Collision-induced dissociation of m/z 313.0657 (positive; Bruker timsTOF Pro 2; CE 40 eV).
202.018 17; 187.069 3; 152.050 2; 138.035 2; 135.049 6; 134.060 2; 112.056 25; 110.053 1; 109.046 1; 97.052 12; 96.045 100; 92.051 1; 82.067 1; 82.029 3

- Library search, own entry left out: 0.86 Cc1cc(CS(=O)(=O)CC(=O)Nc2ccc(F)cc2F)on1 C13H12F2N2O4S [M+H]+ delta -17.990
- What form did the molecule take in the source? [M+H]+
- Exact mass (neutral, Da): 312.0580
- Provide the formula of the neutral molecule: C13H13FN2O4S
- Structure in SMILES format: c1(C)cc(CS(=O)(=O)CC(=O)Nc2ccccc2F)no1
